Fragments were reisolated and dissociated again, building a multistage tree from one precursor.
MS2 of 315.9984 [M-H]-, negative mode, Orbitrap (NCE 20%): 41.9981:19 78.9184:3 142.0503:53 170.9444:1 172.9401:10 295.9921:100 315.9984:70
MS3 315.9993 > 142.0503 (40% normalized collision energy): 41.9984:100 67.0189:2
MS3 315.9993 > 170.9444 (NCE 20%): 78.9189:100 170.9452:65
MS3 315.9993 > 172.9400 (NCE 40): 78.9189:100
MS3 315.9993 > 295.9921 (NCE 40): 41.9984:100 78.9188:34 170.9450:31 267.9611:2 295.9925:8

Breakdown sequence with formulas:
C12H12BrFNO3- -(C6H4BrF)-> C6H8NO3-
C12H12BrFNO3- -(C6H9NO3)-> C6H3BrF-
C12H12BrFNO3- -(FH)-> C12H11BrNO3-
Which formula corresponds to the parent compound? C12H13BrFNO3
SMILES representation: O=C(NC1(CO)CCOC1)c1ccc(Br)cc1F
